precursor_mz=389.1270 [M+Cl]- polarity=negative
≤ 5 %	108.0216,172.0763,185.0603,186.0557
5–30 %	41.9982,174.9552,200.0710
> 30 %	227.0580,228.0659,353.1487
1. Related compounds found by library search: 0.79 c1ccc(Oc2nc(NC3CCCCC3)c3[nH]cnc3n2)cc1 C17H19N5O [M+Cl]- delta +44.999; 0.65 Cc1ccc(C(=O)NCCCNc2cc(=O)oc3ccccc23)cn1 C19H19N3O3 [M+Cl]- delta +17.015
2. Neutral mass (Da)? 354.1580
3. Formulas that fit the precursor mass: C17H26ClF3O2 (+0.7 ppm), C20H22N2O4 (-1.0 ppm), C13H19FN8O3 (+3.3 ppm); 31 CHNOPSFCl formulas within 5 ppm
4. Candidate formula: C20H22N2O4
5. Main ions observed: 228.0659 C13H10NO3-; 200.0710 C12H10NO2-; 41.9982 CNO-
6. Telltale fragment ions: 41.9982 = cyanate
7. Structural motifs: amide, phenol, carbamate, benzene ring
8. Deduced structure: NC(=O)c1cccc(-c2cc(OC(=O)NC3CCCCC3)ccc2O)c1
9. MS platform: Orbitrap ID-X, MSn scans merged into one pseudo-MS2
10. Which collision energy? merged NCE 15/20/40/60
